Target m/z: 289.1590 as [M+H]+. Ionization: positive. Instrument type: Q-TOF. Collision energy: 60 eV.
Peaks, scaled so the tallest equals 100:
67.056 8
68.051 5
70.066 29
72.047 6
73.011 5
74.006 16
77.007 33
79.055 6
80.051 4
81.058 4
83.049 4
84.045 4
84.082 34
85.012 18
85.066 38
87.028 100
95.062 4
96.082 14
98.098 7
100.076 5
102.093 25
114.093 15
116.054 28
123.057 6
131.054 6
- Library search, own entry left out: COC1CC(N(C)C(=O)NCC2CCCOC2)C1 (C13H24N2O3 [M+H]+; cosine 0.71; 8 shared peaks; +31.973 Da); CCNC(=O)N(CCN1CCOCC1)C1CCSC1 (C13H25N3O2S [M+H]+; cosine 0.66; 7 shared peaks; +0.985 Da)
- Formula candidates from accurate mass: C18H21FO2 (-2.9 ppm), C9H23F2N4O2P (-3.3 ppm), C13H24N2O3S (+3.3 ppm), C15H22F2O3 (-6.9 ppm), C10H20N6O4 (-10.0 ppm); 19 CHNOPSFCl formulas within 10 ppm
- Which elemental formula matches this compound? C13H24N2O3S
- Determine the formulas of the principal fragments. 87.028 C4H7S+; 85.066 C5H9O+; 84.082 C5H10N+
- functional_groups: amide; tertiary amine
- Which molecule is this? 2-(5-methyl-1-oxo-1lambda4,4-thiazepan-4-yl)-N-[(oxolan-2-yl)methyl]acetamide
- What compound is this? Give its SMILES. CC1CCS(=O)CCN1CC(=O)NCC1CCCO1
